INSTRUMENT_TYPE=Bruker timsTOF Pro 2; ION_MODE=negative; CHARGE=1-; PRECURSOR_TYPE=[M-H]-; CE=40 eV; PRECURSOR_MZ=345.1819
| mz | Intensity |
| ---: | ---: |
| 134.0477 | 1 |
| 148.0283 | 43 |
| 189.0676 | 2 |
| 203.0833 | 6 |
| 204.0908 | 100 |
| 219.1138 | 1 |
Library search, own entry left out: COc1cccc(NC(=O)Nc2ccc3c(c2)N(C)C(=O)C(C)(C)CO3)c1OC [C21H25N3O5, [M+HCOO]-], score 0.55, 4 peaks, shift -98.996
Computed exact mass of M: 346.1893
Write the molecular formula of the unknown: C19H26N2O4
Which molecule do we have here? 2-(1-hydroxycyclopentyl)-N-(3,3,5-trimethyl-4-oxo-2,3,4,5-tetrahydro-1,5-benzoxazepin-7-yl)acetamide
Proposed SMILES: CN1C(=O)C(C)(C)COc2ccc(NC(=O)CC3(O)CCCC3)cc21
